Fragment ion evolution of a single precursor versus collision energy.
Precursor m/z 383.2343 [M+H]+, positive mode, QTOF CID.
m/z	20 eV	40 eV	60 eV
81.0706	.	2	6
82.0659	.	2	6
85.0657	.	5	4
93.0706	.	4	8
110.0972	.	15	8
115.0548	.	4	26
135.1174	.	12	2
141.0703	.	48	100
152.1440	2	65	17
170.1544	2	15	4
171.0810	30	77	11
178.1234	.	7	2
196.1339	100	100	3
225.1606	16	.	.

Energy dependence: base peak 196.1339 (C11H18NO2+) at low CE -> 141.0703 (C11H9+) at high CE.
Q: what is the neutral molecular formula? C23H30N2O3. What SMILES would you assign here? COc1ccc2ccccc2c1CNC(=O)N1CCC(C2CCCCO2)CC1.
